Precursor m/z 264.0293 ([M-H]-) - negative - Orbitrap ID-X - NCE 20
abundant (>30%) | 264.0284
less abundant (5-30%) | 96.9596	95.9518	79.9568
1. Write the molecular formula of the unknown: C7H11N3O6S
2. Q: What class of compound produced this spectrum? Amino acids, peptides, and analogues
3. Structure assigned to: Avibactam
4. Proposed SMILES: NC(=O)C1CCC2CN1C(=O)N2OS(=O)(=O)O
